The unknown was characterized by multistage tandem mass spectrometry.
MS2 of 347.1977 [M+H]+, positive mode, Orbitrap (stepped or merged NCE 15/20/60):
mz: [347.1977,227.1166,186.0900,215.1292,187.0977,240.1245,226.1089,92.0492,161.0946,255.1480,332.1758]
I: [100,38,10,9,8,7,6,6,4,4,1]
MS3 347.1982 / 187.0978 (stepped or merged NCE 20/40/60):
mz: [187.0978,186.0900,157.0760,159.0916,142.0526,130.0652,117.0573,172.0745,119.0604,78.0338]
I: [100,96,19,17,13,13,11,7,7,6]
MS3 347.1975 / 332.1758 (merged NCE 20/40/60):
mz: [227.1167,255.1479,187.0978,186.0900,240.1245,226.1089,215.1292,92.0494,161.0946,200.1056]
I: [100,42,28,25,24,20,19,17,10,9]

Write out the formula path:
C20H23N6+, minus CH3 gives C19H20N6+
What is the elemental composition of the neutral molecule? C20H22N6. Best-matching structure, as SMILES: CCCc1cc(NCc2cccnc2)n2nc3nc(C)cc(C)c3c2n1.
